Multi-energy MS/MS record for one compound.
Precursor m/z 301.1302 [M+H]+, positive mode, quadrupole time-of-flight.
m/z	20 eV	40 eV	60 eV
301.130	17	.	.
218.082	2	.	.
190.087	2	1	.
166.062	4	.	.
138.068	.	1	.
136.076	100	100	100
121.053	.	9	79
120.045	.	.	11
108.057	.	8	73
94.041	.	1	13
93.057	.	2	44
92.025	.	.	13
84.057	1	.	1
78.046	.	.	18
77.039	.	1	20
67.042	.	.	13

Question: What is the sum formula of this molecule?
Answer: C15H16N4O3
Question: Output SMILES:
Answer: COc1ccc(N2CC(C(=O)Nc3cn[nH]c3)CC2=O)cc1
Question: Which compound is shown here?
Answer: 1-(4-methoxyphenyl)-5-oxo-N-(1H-pyrazol-4-yl)pyrrolidine-3-carboxamide
